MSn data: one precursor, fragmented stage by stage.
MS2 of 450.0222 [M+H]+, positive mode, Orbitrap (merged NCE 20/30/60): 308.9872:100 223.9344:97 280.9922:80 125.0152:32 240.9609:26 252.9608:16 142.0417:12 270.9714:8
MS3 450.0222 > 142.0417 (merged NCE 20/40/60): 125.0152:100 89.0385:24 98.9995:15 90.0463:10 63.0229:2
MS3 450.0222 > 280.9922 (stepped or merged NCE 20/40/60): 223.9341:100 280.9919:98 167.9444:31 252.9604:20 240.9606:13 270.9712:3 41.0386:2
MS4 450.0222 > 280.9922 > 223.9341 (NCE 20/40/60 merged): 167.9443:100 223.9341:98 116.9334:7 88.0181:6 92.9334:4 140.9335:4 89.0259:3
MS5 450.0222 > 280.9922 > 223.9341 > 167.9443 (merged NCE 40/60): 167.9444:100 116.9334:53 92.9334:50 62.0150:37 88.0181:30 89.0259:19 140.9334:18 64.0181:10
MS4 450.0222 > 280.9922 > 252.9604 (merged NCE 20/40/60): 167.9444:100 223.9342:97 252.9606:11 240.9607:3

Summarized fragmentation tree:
C19H18BrClN3O3+ -(C12H9BrN2O3)-> C7H9ClN+
C19H18BrClN3O3+ -(C8H8ClNO)-> C11H10BrN2O2+ -(C3H7N)-> C8H3BrNO2+ -(C2O2)-> C6H3BrN+
C19H18BrClN3O3+ -(C8H8ClNO)-> C11H10BrN2O2+ -(C2H4)-> C9H6BrN2O2+
- Give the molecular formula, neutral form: C19H17BrClN3O3
- SMILES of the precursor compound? O=C(CCCn1c(=O)[nH]c2ccc(Br)cc2c1=O)NCc1cccc(Cl)c1
